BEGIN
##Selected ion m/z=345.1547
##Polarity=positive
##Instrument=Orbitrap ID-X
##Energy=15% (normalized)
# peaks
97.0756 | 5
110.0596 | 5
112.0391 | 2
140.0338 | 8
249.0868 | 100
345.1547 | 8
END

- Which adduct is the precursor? [M+H]+
- What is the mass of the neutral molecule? 344.1485
- Ion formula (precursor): C17H21N4O4+
- Fragment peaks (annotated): 249.0868 C12H13N2O4+; 140.0338 C6H6NO3+; 110.0596 C6H8NO+; 97.0756 C5H9N2+
- Calculated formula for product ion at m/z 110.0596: C6H8NO+
- Identify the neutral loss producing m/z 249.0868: C5H8N2
- Formula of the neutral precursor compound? C17H20N4O4
- How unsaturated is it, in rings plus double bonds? 10
- Substructures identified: amide, imide, furan, pyrazole
- Suggested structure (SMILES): Cc1cc(C)n(C(CNC(=O)CN2C(=O)CCC2=O)c2ccco2)n1
